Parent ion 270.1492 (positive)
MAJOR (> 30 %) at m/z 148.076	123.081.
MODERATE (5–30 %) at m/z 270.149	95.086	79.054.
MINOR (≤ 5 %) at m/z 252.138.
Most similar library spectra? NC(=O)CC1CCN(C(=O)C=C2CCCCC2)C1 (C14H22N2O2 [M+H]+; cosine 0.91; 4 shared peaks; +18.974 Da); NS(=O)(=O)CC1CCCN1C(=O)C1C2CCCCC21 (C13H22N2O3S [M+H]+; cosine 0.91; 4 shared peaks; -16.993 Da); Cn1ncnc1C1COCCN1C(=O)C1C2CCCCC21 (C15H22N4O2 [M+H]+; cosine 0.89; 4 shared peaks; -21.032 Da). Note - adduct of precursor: [M+H-NH3]+. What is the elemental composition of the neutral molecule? C17H22N2O2. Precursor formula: C17H20NO2+. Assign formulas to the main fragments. 148.076 C9H10NO+, 123.081 C8H11O+, 95.086 C7H11+, 79.054 C6H7+. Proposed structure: NCc1ccc2c(c1)OCCN2C(=O)C1C2CCCCC21. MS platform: Bruker timsTOF Pro 2. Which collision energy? 20 eV. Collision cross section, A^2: 162.1.
